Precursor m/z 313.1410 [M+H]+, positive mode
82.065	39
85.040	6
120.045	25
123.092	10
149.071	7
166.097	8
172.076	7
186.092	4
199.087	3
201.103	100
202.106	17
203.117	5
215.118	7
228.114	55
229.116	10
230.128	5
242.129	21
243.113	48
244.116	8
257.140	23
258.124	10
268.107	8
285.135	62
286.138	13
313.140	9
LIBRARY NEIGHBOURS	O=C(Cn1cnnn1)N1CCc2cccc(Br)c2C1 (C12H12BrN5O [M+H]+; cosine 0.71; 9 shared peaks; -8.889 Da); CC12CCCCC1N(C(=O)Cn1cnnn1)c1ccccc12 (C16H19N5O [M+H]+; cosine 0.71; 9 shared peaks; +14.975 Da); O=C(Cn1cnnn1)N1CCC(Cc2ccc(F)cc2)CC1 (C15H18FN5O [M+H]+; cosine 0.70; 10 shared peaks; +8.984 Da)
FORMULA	C15H16N6O2
FRAGMENTS	243.113 C14H15N2O2+, 201.103 C12H13N2O+, 172.076 C11H10NO+, 120.045 C7H6NO+, 82.065 C5H8N+
SMILES	O=C(Cn1cnnn1)N1CCC(c2nc3ccccc3o2)CC1
INSTRUMENT	Bruker timsTOF Pro 2
COLLISION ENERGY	20 eV
CCS	165.8
